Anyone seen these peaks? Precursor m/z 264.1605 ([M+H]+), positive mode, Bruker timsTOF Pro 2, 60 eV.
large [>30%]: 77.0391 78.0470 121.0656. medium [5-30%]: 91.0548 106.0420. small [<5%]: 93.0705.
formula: C15H21NO3
groups: amide, methoxy, benzene ring
smiles: COc1ccc(CN(C)C(=O)C2OCCC2C)cc1
